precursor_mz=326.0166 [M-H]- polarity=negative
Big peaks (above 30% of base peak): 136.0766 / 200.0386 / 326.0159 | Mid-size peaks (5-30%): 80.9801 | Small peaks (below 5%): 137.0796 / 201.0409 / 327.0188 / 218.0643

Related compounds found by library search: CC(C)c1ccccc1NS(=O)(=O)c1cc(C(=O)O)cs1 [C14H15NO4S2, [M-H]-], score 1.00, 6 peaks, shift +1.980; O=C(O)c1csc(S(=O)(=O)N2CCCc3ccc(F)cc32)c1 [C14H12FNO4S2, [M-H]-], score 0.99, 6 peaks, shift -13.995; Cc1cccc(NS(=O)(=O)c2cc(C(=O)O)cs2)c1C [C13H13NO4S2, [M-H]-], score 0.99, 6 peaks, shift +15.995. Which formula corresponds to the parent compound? C13H13NO5S2. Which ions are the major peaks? 200.0386 C8H10NO3S-; 136.0766 C8H10NO-; 80.9801 C4HS-. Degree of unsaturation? 8. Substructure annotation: carboxylic acid; methoxy; aniline nitrogen; sulfonamide; benzene ring; thiophene. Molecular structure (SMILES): COCc1cccc(NS(=O)(=O)c2cc(C(=O)O)cs2)c1. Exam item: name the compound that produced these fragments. 5-{[3-(methoxymethyl)phenyl]sulfamoyl}thiophene-3-carboxylic acid. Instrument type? Bruker timsTOF Pro 2. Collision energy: 20 eV. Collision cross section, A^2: 170.7.
